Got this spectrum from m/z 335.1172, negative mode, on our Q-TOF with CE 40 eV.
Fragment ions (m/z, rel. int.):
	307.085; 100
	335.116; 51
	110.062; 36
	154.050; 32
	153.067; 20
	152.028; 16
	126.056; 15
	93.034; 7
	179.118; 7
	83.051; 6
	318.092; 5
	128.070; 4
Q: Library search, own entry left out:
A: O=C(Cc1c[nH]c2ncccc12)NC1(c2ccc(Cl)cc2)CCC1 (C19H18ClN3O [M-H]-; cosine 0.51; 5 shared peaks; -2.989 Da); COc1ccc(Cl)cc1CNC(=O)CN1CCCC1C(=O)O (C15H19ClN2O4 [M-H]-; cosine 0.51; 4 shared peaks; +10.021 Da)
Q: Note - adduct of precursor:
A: [M-H]-
Q: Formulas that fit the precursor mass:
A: C17H21ClN2O3 (+1.2 ppm), C11H16N10OS (+4.6 ppm), C15H20ClF3N2O (+8.5 ppm); 65 CHNOPSFCl formulas within 10 ppm
Q: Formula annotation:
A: C17H21ClN2O3
Q: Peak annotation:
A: 307.085 C15H16ClN2O3-, 154.050 C7H8NO3-, 110.062 C6H8NO-
Q: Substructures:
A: carboxylic acid; amide; secondary amine; benzene ring; piperidine; aryl chloride
Q: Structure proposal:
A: O=C(NC1(c2ccccc2Cl)CCC1)C1CCC(C(=O)O)NC1
